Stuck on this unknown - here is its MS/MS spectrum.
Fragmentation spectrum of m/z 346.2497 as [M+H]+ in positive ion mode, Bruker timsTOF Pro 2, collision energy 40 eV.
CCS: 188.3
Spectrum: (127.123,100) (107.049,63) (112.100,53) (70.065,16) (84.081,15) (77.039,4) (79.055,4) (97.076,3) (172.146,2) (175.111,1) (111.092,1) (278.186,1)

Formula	C20H31N3O2
Smiles	CC1CN(C)CCN1CC(=O)NCc1ccccc1OC1CCCC1
